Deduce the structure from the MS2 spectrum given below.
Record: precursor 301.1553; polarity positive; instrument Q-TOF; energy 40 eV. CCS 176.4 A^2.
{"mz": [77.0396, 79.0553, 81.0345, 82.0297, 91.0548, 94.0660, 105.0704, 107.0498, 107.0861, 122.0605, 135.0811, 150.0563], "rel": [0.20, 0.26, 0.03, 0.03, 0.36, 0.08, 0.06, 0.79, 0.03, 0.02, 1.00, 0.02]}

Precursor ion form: [M+H]+
Predicted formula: C17H20N2O3
Give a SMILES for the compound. CCOc1cccc(CNC(=O)C2(c3cc(C)no3)CC2)c1
Proposed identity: N-[(3-ethoxyphenyl)methyl]-1-(3-methyl-1,2-oxazol-5-yl)cyclopropane-1-carboxamide
